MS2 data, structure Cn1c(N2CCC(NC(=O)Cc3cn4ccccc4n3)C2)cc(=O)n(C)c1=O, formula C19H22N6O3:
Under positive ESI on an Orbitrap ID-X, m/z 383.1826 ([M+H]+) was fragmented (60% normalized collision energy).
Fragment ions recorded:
abundant (>30%):
131.0599 [C8H7N2+],159.0548 [C9H7N2O+]
less abundant (5-30%):
70.0647 [C4H8N+],82.0283 [C4H4NO+],94.0647 [C6H8N+],105.0443 [C6H5N2+],151.0861,158.0708 [C9H8N3+],208.1079 [C10H14N3O2+]
low abundance (<5%):
67.0538,69.0443,71.0488,87.0912 [C4H11N2+],96.0439 [C5H6NO+],99.0548 [C4H7N2O+],123.0913,156.0762 [C6H10N3O2+],168.0765 [C7H10N3O2+],173.0706 [C10H9N2O+]
